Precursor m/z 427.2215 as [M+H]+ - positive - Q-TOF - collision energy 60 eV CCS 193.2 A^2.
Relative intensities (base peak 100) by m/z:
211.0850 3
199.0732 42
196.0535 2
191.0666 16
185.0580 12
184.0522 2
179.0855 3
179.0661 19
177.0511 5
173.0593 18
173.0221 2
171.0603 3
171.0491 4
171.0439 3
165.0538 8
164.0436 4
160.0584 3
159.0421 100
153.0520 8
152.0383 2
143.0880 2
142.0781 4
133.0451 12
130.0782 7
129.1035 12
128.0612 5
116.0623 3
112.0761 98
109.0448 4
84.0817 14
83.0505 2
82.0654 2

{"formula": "C22H29F3N2O3", "smiles": "CC(C)C(=O)N1CCC(C(=O)NC2(c3cccc(C(F)(F)F)c3)CCOCC2)CC1"}
